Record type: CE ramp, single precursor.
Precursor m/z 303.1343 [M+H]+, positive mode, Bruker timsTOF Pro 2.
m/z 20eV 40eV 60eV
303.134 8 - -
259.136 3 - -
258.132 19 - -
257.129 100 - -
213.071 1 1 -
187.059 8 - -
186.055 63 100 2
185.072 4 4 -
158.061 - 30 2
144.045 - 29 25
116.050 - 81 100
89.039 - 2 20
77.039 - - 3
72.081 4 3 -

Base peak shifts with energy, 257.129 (C15H17N2O2+) first, then 116.050 (C8H6N+) at the top of the ramp.
Q: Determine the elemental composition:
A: C16H18N2O4
Q: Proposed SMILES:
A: CCC(C)(NC(=O)c1nc(-c2ccccc2)oc1C)C(=O)O
